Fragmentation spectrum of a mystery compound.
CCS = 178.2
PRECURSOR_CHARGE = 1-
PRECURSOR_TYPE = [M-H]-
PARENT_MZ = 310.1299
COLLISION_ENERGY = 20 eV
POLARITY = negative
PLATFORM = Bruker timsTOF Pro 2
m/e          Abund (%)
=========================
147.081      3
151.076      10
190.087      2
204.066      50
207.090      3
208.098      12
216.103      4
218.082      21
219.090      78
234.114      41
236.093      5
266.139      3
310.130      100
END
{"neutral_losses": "C3H6O2 (C3H6O2 (methyl acetate or propionic acid)) to 236.093", "formula": "C15H21NO6", "rdbe": "6", "smiles": "COCCN(CC(=O)O)C(=O)c1cc(OC)c(C)c(OC)c1"}
